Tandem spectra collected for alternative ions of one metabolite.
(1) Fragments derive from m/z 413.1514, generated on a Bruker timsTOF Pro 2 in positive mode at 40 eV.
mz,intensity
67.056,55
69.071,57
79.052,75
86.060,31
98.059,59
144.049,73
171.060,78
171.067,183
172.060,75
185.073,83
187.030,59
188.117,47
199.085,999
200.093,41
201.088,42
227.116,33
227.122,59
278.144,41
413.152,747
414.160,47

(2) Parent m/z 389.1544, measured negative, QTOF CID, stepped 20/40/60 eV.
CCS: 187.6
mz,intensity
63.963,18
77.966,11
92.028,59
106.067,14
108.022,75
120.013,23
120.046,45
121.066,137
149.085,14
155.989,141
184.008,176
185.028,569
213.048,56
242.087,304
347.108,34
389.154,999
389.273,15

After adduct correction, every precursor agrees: 390.1622 from 413.1514 as [M+Na]+, 390.1617 from 389.1544 as [M-H]-.
Which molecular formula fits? C20H26N2O4S
Which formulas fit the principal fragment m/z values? from the [M+Na]+ precursor, 227.122 C11H19N2OS+; 199.085 C10H12N2NaO+; 185.073 C8H13N2OS+; 98.059 C5H8NO+; 67.056 C5H7+
Can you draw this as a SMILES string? CCCN(CC(=O)Nc1ccccc1C)S(=O)(=O)c1ccc(OCC)cc1
